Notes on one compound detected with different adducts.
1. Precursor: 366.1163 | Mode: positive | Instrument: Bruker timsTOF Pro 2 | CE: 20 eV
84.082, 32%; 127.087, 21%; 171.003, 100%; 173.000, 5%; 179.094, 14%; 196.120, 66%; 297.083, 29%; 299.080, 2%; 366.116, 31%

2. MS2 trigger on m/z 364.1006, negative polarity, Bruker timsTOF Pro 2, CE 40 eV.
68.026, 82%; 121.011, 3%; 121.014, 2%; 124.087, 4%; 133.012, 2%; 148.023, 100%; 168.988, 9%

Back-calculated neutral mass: 365.1090 from 366.1163 as [M+H]+, 365.1079 from 364.1006 as [M-H]-.
1. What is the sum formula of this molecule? C16H20ClN5OS
2. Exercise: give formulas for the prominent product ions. from the [M-H]- precursor, 168.988 C8H6ClS-; 148.023 C8H6NS-; 124.087 C6H10N3-; 68.026 C2H2N3-
3. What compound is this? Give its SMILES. O=C(NC1CCCc2sc(Cl)cc21)N1CCCC(n2cncn2)C1
4. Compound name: N-(2-chloro-4,5,6,7-tetrahydro-1-benzothiophen-4-yl)-3-(1H-1,2,4-triazol-1-yl)piperidine-1-carboxamide
